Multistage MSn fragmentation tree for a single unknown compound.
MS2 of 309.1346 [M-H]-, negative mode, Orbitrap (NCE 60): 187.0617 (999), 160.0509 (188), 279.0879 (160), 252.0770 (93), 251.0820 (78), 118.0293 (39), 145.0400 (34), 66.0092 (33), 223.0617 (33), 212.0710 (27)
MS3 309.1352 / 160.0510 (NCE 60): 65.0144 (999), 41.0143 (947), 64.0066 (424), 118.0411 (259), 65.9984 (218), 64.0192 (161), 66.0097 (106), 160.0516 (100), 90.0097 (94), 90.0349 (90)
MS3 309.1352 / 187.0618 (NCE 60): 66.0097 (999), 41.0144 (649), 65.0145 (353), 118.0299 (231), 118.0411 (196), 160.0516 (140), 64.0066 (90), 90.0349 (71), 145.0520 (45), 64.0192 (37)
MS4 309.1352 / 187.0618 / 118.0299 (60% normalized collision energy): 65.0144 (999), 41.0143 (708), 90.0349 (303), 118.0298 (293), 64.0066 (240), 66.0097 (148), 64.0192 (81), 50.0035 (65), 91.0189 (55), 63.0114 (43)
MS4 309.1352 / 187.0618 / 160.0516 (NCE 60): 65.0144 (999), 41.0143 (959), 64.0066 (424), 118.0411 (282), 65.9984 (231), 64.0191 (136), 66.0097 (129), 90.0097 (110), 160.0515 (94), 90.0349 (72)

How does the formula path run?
C17H17N4O2-, minus C9H11NO gives C8H6N3O-
C17H17N4O2-, minus C8H10O gives C9H7N4O-, minus CHN gives C8H6N3O-
- What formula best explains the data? C17H18N4O2
- Give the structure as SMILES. CCOc1ccc(C2C3=C(CCCC3=O)Nc3ncnn32)cc1
